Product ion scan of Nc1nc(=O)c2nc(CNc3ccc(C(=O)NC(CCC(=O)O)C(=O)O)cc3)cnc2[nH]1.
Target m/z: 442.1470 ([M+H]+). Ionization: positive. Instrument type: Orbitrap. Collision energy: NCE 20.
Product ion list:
m/z	relative abundance	assignment
295.0944	1.000	C14H11N6O2+
313.1049	0.077
176.0569	0.028	C7H6N5O+
120.0441	0.028	C7H6NO+
